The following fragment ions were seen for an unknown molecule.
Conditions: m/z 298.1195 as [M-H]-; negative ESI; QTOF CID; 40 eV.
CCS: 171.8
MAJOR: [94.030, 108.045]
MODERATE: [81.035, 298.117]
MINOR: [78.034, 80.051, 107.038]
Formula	C16H17N3O3
Smiles	O=C(Cn1ccccc1=O)NC1CCOC1c1cccnc1
